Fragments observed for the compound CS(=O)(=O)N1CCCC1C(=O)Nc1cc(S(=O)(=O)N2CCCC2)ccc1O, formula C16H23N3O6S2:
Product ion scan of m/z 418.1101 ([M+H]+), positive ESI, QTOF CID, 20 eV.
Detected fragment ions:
{70.0657 [3] [C4H8N+] 148.0432 [100] [C5H10NO2S+] 150.0390 [5] 243.0802 [3] [C10H15N2O3S+] 347.0367 [12] [C12H15N2O6S2+] 418.1106 [67] [C16H24N3O6S2+]}
CCS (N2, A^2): 187.7
